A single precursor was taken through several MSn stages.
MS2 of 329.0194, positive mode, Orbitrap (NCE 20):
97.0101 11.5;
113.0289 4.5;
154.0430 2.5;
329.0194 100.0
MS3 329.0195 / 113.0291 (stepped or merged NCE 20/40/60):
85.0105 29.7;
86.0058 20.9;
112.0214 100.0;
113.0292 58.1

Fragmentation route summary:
C11H13N4O2S3+, minus C6H6N3O2S2 gives C5H7NS+
adduct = [M+H]+
formula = C11H12N4O2S3
smiles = Cc1nn2c(S(=O)(=O)NCc3cccs3)c(C)nc2s1
name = 2,6-DIMETHYL-N-[(THIOPHEN-2-YL)METHYL]IMIDAZO[2,1-B][1,3,4]THIADIAZOLE-5-SULFONAMIDE
